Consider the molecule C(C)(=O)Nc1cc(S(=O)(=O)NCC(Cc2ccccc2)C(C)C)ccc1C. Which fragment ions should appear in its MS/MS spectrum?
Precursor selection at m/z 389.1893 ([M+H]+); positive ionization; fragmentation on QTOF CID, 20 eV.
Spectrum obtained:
# dominant (above 30% of base peak)
212.0384 / 229.0648 / 105.0706 / 389.1901
# intermediate (5-30%)
91.0550 / 148.0764 / 119.0864 / 214.0355
Ion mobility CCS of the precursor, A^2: 188.2
